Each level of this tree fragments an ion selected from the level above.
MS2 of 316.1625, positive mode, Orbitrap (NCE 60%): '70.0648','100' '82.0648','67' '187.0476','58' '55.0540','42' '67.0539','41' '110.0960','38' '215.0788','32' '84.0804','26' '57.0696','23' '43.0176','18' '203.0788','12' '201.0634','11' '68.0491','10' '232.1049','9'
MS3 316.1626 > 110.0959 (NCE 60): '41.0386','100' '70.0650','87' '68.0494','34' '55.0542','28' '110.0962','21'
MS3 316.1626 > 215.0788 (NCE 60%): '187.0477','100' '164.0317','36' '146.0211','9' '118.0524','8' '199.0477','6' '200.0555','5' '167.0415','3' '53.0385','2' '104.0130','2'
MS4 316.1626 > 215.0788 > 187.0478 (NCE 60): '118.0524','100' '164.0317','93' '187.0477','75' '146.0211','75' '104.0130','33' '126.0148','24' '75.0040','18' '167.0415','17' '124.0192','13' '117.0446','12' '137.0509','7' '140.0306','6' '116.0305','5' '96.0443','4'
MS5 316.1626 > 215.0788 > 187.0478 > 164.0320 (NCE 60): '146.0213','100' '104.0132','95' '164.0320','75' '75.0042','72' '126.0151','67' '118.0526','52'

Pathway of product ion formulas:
C15H21F3N3O+ -(C8H9F3N2O)-> C7H12N+
C15H21F3N3O+ -(C5H11NO)-> C10H10F3N2+ -(C2H4)-> C8H6F3N2+
{"adduct": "[M+H]+", "formula": "C15H20F3N3O", "smiles": "N1(C2CCOCC2)CCC(Nc2cc(C(F)(F)F)ccn2)C1"}
